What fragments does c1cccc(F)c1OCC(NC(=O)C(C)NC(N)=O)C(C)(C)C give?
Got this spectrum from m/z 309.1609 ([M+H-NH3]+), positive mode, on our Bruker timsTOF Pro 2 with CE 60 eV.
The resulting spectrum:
Less abundant: 70.0296 [C3H4NO+], 70.0667, 74.0146 [C6H2+], 75.0233 [C6H3+], 77.0385 [C6H5+], 95.0343, 100.1128 [C6H14N+], 109.0454 [C7H6F+], 113.0397 [C6H6FO+]. Abundant: 95.0299 [C6H4F+], 97.0458 [C6H6F+].
